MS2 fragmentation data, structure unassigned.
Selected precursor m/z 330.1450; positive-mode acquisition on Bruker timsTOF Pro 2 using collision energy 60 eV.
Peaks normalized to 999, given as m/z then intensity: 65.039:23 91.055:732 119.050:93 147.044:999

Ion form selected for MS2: [M+H]+. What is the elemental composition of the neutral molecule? C17H19N3O4. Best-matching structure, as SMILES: COC1CC(c2nnc(C)o2)N(C(=O)c2cccc3c2OCC3)C1. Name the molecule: 2-[(2R,4R)-1-(2,3-dihydro-1-benzofuran-7-carbonyl)-4-methoxypyrrolidin-2-yl]-5-methyl-1,3,4-oxadiazole.
